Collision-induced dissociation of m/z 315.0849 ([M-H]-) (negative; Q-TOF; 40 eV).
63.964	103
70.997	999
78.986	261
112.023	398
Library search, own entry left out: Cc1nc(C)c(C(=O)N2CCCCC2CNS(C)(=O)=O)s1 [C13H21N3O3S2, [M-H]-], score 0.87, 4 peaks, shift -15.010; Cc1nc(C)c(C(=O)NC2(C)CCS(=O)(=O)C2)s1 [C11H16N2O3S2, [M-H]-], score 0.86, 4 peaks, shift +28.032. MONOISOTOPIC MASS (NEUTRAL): 316.0915. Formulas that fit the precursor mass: C13H20N2O3S2 (+2.0 ppm), C10H13FN6O5 (-3.1 ppm), C12H16F4O5 (-3.8 ppm), C11H22FO5PS (+3.8 ppm), C13H13ClN8 (-9.5 ppm); 62 CHNOPSFCl formulas within 10 ppm. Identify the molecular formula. C13H20N2O3S2. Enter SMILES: C(NC(=O)c1sc(C)nc1C)C1(CS(C)(=O)=O)CCC1.
